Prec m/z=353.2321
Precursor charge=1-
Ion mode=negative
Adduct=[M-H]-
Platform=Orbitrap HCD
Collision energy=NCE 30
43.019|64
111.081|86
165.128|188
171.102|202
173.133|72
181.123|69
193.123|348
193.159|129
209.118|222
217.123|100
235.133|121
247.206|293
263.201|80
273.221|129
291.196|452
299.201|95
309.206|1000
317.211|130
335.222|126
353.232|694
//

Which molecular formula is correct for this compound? C20H34O5
SMILES: CCCCCC(O)C=CC1C(O)CC(O)C1CC=CCCCC(=O)O
Which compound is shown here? (Z)-7-[(1R,3R,5S)-3,5-dihydroxy-2-[(E,3S)-3-hydroxyoct-1-enyl]cyclopentyl]hept-5-enoic acid
What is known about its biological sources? Larix sibirica, Homo sapiens, Allium sativum, Allium cepa and others
